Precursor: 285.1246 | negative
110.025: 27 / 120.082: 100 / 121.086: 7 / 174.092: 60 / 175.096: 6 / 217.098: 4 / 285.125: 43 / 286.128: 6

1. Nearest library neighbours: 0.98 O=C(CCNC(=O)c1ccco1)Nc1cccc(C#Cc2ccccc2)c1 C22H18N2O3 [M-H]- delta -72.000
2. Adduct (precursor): [M-H]-
3. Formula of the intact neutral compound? C16H18N2O3
4. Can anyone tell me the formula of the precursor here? C16H17N2O3-
5. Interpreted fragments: 174.092 C11H12NO-, 120.082 C8H10N-, 110.025 C5H4NO2-
6. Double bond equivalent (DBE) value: 9
7. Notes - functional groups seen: amide; benzene ring; furan
8. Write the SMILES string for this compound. Cc1cc(C)cc(NC(=O)CCNC(=O)c2ccco2)c1
9. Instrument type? Bruker timsTOF Pro 2
10. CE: stepped 20/40/60 eV
11. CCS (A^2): 172.8
